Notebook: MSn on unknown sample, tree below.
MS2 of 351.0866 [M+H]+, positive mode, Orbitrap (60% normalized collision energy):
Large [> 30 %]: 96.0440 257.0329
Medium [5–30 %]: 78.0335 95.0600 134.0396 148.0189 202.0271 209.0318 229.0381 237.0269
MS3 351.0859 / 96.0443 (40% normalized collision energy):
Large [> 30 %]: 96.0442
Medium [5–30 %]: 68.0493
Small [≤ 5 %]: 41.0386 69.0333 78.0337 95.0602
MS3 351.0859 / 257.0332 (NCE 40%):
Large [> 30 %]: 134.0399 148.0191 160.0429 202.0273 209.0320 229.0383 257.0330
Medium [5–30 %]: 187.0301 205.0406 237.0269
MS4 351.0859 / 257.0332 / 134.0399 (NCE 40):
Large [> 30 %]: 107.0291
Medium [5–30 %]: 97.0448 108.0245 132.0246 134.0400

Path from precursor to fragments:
C16H11F4N4O+, minus C5H6N2 gives C11H5F4N2O+
Formula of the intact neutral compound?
C16H10F4N4O
What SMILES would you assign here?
O=C(Nc1ccncc1)c1cnn(-c2ccccc2F)c1C(F)(F)F
